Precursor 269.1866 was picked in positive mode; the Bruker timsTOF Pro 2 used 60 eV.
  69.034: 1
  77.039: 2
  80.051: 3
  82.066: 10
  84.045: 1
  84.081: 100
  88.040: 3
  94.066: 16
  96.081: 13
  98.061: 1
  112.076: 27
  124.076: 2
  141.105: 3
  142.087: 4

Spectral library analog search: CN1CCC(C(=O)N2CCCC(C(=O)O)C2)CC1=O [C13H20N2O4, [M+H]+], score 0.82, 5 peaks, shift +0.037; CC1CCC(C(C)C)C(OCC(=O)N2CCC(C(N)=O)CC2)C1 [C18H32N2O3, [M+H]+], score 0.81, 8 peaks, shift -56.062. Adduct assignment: [M+H]+. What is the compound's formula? C14H24N2O3. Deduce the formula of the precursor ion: C14H25N2O3+. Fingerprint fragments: 84.081 = tetrahydropyridinium (piperidine type). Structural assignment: NC(=O)C1CCN(C(=O)COC2CCCCC2)CC1.
